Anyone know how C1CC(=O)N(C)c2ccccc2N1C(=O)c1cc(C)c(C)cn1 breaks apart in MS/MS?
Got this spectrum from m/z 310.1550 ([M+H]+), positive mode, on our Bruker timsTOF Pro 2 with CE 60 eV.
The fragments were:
strong (>30%): 77.039 [C6H5+] 79.055 [C6H7+] 106.066 [C7H8N+]
medium (5-30%): 133.076 [C8H9N2+] 222.103 [C14H12N3+] 223.111 236.118 [C15H14N3+] 238.135 [C15H16N3+]
weak (<5%): 124.076 131.061 [C8H7N2+] 181.077 [C12H9N2+] 197.108 [C13H13N2+]
